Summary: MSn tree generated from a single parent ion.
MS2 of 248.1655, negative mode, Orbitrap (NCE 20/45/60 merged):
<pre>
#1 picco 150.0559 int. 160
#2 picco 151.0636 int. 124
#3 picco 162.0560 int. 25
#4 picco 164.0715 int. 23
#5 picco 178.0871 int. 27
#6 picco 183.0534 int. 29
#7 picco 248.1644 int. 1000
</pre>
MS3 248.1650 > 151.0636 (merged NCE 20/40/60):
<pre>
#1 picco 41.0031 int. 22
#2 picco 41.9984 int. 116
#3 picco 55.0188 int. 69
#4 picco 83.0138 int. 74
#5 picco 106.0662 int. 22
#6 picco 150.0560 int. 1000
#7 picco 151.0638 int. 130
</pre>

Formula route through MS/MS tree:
C15H22NO2- -(C7H13)-> C8H9NO2-
1. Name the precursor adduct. [M-H]-
2. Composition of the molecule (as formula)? C15H23NO2
3. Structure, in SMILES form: CCCCc1c(CC=C(C)C)[nH]c(O)c(C)c1=O
